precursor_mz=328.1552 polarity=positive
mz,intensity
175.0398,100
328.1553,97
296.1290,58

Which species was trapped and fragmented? [M+H]+. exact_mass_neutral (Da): 327.1471. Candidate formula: C19H21NO4. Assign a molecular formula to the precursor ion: C19H22NO4+. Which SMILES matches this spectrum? COc1ccc2occ(C(=O)N3CC4CC5CC4C3C5OC)c2c1. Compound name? 2-methoxy-4-(5-methoxy-1-benzofuran-3-carbonyl)-4-azatricyclo[4.2.1.0,3,7]nonane. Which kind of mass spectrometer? Bruker timsTOF Pro 2. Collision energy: 20 eV. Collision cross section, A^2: 175.2.
